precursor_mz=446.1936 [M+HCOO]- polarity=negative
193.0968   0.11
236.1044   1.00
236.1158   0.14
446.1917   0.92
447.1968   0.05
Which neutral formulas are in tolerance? C21H27N3O5 (+0.8 ppm), C21H36ClNS2 (-5.9 ppm), C17H28F5N3S (+7.4 ppm), C16H25F2N7O3 (-8.2 ppm), C18H37ClFNOS2 (-8.8 ppm); 85 CHNOPSFCl formulas within 10 ppm. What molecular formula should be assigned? C21H27N3O5. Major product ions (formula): 236.1044 C11H14N3O3-, 193.0968 C10H13N2O2-. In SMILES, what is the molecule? COc1ccc(CCNC(=O)NC2CCN(C(=O)c3ccoc3)CC2)cc1OC. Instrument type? Bruker timsTOF Pro 2. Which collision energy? 20 eV. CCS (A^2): 206.4.
